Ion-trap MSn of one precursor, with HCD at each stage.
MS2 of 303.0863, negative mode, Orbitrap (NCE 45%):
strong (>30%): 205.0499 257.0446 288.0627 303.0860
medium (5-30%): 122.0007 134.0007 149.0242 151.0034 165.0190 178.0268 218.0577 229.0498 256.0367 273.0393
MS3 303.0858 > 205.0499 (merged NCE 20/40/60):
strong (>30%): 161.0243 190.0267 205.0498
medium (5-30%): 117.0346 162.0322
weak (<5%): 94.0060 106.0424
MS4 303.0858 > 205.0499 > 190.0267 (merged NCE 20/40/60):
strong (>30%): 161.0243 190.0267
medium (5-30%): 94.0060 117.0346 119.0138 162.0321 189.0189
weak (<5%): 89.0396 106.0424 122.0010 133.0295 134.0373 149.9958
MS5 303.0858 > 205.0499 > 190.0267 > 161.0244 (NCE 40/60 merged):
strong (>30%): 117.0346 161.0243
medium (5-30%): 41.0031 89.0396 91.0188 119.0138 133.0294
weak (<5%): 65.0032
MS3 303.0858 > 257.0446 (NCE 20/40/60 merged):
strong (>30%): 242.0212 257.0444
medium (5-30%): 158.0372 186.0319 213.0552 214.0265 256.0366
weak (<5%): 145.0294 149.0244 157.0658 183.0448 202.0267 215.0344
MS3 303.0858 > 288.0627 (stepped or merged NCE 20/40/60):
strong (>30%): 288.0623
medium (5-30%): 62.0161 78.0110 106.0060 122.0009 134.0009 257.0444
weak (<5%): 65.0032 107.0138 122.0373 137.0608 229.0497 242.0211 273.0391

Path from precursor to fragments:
C16H15O6- -(C5H6O2)-> C11H9O4- -(CH3)-> C10H6O4- -(CHO)-> C9H5O3-
C16H15O6- -(C2H6O)-> C14H9O5-
C16H15O6- -(CH3)-> C15H12O6-
ADDUCT	[M-H]-
FORMULA	C16H16O6
SMILES	COC1=CC(=O)CC(C)C12Oc1cc(OC)cc(O)c1C2=O
